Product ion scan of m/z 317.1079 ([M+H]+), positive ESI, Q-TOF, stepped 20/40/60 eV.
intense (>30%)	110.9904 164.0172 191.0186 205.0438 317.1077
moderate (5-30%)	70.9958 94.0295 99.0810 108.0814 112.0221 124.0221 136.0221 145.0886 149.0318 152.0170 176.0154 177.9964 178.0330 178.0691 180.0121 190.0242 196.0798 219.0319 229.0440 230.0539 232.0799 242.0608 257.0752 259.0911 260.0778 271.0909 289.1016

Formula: C15H16N4O2S
Smiles: CCC1(Cn2cc(-c3csc(-c4ccoc4)n3)nn2)COC1
